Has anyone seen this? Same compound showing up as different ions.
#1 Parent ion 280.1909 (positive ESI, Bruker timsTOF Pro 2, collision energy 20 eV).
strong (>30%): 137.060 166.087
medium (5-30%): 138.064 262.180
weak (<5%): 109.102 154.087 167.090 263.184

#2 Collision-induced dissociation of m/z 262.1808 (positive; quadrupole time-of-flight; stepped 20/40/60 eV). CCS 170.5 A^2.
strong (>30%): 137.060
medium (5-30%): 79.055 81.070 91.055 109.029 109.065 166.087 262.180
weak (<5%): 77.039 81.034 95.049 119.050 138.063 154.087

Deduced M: 279.1836 from 280.1909 as [M+H]+; 279.1841 from 262.1808 as [M+H-H2O]+.
formula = C16H25NO3
fragments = from the [M+H-H2O]+ precursor, 166.087 C9H12NO2+; 137.060 C8H9O2+; 109.065 C7H9O+; 109.029 C6H5O2+; 91.055 C7H7+
smiles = CC(C)c1ccoc1C(=O)NCC1(O)CCCC1(C)C
